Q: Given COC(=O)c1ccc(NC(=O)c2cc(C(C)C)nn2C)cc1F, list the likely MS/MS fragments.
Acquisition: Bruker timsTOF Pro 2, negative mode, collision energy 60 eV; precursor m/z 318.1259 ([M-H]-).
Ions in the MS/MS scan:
87.0112(32) (C6HN-)
107.0180(23) (C6H2FN-)
107.0608(6) (C6H7N2-)
110.0191(8)
116.0140(100) (C7H2NO-)
135.0136(90)
174.0182(3) (C9H4NO3-)
194.0265(3)
259.1130(2)
303.0988(2) (C15H14FN3O3-)
CCS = 182.5
